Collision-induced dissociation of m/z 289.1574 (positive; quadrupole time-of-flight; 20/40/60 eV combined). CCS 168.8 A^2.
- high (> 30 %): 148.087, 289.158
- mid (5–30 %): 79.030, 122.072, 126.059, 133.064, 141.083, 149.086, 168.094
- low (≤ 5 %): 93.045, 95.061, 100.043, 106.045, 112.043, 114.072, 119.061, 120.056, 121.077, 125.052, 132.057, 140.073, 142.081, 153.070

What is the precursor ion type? [M+H]+. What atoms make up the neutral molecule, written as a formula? C14H17FN6. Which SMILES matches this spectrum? CCc1ncnc(N2CCN(c3cnccn3)CC2)c1F.
